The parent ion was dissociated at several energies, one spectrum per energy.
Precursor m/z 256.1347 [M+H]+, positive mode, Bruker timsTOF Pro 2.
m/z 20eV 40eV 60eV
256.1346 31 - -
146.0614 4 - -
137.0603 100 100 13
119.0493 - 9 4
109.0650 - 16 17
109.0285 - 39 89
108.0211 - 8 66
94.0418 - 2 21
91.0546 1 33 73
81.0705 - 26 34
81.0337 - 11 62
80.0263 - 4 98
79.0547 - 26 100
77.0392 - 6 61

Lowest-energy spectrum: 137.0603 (C8H9O2+) on top. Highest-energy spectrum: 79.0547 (C6H7+) on top.
Q: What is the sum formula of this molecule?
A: C13H18FNO3
Q: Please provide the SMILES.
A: CCCc1occc1C(=O)N1CCOC(CF)C1
Q: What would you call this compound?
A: 2-(fluoromethyl)-4-(2-propylfuran-3-carbonyl)morpholine
